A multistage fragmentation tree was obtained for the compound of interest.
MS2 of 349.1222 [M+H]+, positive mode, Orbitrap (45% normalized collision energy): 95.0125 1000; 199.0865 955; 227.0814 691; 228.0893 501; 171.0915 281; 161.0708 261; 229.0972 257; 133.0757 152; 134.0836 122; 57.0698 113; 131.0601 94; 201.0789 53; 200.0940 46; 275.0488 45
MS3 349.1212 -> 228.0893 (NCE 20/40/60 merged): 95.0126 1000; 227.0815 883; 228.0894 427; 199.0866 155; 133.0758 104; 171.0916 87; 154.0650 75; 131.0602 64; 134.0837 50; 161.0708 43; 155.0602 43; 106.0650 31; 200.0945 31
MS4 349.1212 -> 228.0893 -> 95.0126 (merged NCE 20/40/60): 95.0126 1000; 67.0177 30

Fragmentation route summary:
C17H21N2O4S+ -(C4H9O2S)-> C13H12N2O2+ -(C8H9N2)-> C5H3O2+
Formula: C17H20N2O4S
Smiles: CC(C)CS(=O)(=O)Nc1ccc2c(c1)N(C(=O)c1ccco1)CC2
